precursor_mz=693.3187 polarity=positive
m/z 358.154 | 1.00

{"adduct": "[2M+Na]+", "formula": "C20H21N3O2", "fragments": "358.154 C20H21N3NaO2+", "instrument": "Bruker timsTOF Pro 2", "collision_energy": "20/40/60 eV combined", "ccs": "277.0"}
